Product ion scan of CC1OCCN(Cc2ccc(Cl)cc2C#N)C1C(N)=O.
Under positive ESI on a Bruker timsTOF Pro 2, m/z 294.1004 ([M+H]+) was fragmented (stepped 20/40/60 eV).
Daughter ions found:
strong (>30%): 150.0110 [C8H5ClN+] 249.0794 [C13H14ClN2O+]
medium (5-30%): 99.0683 [C5H9NO+] 114.0341 [C8H4N+] 123.0000 [C7H4Cl+] 294.1008 [C14H17ClN3O2+]
Collision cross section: 164.6
